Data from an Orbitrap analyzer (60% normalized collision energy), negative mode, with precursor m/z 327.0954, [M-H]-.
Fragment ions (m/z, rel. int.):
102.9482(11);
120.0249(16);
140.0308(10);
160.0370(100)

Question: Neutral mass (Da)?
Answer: 328.1035
Question: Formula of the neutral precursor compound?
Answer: C15H15F3N2O3
Question: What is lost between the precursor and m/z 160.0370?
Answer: C8H9NO3
Question: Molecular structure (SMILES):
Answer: N(C(=O)NCC(OC)c1ccco1)c1ccccc1C(F)(F)F
